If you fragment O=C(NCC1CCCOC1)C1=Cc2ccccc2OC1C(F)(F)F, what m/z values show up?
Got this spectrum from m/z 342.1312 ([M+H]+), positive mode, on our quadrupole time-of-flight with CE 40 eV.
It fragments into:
(133.045,10), (163.036,4), (177.035,52), (182.034,3), (183.042,19),
(199.037,5), (207.026,2), (227.032,100)
